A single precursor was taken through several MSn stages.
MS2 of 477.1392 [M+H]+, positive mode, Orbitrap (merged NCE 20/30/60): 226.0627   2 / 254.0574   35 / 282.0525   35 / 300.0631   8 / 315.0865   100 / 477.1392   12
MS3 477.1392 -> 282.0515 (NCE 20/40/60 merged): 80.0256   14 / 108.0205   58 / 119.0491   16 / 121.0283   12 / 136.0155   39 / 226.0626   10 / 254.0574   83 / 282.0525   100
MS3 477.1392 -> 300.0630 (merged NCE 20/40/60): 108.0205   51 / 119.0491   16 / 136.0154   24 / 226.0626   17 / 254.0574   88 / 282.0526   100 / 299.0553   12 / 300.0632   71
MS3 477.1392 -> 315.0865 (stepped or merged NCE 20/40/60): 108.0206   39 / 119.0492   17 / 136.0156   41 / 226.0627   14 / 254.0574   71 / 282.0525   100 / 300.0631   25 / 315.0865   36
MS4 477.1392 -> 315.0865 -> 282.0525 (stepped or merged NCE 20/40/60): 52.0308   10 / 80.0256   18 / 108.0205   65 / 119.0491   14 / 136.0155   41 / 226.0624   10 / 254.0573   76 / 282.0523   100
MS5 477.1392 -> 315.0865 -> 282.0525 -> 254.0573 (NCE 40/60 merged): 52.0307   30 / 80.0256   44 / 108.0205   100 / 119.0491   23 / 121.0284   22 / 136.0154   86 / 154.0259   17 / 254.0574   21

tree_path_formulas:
C23H25O11+ -(C7H15O6)-> C16H10O5+
C23H25O11+ -(C7H13O5)-> C16H12O6+
C23H25O11+ -(C6H10O5)-> C17H15O6+ -(CH5O)-> C16H10O5+ -(CO)-> C15H10O4+
Formula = C23H24O11
Np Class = Shikimates and Phenylpropanoids; Flavonoids
Name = Cirsimarin
Smiles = c1(-c2cc(=O)c3c(O)c(OC)c(OC)cc3o2)ccc(OC2OC(CO)C(O)C(O)C2O)cc1
